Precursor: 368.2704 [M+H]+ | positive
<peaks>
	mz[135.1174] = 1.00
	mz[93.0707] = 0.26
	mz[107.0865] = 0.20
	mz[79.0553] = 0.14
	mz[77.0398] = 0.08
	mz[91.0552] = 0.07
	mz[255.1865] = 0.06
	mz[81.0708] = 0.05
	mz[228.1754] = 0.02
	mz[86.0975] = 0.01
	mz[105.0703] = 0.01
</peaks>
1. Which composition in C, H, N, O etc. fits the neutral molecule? C23H33N3O
2. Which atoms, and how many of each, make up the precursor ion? C23H34N3O+
3. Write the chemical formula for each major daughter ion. 255.1865 C17H23N2+; 135.1174 C10H15+; 107.0865 C8H11+; 93.0707 C7H9+; 91.0552 C7H7+; 81.0708 C6H9+; 79.0553 C6H7+; 77.0398 C6H5+
4. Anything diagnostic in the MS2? 77.0398 = phenyl
5. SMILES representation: O=C(CNc1ccccc1NC12CC3CC(CC(C3)C1)C2)N1CCCCC1
6. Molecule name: 2-({2-[(adamantan-1-yl)amino]phenyl}amino)-1-(piperidin-1-yl)ethan-1-one
7. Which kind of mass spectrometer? Bruker timsTOF Pro 2
8. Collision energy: 60 eV
9. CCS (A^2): 195.6
